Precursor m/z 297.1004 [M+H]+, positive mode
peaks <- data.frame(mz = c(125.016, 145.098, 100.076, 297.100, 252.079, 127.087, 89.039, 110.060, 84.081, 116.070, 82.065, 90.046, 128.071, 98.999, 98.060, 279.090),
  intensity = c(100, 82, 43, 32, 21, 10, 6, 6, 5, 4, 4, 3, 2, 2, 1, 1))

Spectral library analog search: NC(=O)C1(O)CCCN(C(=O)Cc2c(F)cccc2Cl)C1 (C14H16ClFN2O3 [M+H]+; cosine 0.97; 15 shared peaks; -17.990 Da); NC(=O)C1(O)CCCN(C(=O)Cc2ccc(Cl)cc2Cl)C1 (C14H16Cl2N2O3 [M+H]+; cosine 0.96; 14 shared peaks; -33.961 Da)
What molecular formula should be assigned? C14H17ClN2O3
Precursor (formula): C14H18ClN2O3+
Interpreted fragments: 252.079 C13H15ClNO2+; 145.098 C6H13N2O2+; 127.087 C6H11N2O+; 125.016 C7H6Cl+; 100.076 C5H10NO+
Anyone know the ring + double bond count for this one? 7
Which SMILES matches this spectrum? C1CCN(C(=O)Cc2ccccc2Cl)CC1(O)C(N)=O
Which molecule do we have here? 1-[2-(2-chlorophenyl)acetyl]-3-hydroxypiperidine-3-carboxamide
Instrument: Bruker timsTOF Pro 2
Collision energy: 20/40/60 eV combined
CCS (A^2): 162.3
